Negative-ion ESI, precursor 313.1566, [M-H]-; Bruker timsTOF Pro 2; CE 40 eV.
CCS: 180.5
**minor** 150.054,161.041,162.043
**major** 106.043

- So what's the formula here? C18H22N2O3
- Peak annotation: 106.043 C7H6O-
- what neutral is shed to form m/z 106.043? C11H15N2O2
- SMILES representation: COc1ccccc1CC(C)(C)NC(=O)c1ccc(=O)n(C)c1
